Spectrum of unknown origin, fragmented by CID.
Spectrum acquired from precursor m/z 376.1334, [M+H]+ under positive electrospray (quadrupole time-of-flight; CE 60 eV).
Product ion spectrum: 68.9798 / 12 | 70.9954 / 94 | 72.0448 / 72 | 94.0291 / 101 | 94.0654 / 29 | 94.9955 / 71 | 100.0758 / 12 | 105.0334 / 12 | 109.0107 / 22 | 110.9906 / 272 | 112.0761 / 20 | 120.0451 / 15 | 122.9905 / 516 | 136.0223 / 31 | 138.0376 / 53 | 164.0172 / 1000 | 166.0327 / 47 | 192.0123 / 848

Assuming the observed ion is [M+H]+, M is 376.1334 - 1.0073 = 375.1261 Da.
103 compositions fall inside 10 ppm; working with C18H21N3O4S (+2.3 ppm; RDBE 10).
My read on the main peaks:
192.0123 C9H6NO2S+, loss of C9H16N2O2
166.0327 C8H8NOS+, loss of C10H14N2O3
164.0172 C8H6NOS+, loss of C10H16N2O3
138.0376 C7H8NS+, loss of C11H14N2O4
110.9906 C5H3OS+, loss of C13H19N3O3
94.0291 C5H4NO+, loss of C13H18N2O3S
72.0448 C3H6NO+, loss of C15H16N2O3S
Fragmentation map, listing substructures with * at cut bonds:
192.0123 *C(=O)c1nc(-c2ccco2)sc1C
166.0327 *c1nc(-c2ccco2)sc1C
164.0172 *c1nc(-c2ccco2)sc1C
72.0448 *C(=O)N(C)C
With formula C18H21N3O4S, the structure that explains the spectrum is Cc1sc(-c2ccco2)nc1C(=O)N1C(C(=O)N(C)C)CC2OCCC21.
